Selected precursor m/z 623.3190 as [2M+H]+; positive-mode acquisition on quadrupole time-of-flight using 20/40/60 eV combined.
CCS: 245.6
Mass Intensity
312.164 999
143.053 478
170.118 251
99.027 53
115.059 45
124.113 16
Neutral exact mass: 311.1555
Which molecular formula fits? C16H25NO3S
Output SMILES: C1CCC2C(C1)CC(C(=O)O)N2C(=O)CC1CCSCC1
